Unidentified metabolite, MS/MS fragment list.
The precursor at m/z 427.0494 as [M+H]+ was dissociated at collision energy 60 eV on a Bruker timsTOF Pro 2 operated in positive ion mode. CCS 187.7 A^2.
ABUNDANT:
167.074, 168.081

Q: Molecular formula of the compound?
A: C19H14ClF3N2O2S
Q: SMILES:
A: O=S(=O)(NC(c1ccccc1)c1ccccn1)c1ccc(Cl)cc1C(F)(F)F
